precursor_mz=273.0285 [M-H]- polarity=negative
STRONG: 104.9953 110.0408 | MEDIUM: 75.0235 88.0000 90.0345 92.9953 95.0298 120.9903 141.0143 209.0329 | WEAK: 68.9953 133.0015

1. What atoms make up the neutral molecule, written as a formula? C11H6F4N2O2
2. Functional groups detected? carboxylic acid; benzene ring; pyrazole; trifluoromethyl; aryl fluoride
3. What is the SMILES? O=C(O)c1cnn(-c2ccccc2F)c1C(F)(F)F
4. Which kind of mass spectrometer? Orbitrap ID-X
5. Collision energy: NCE 60
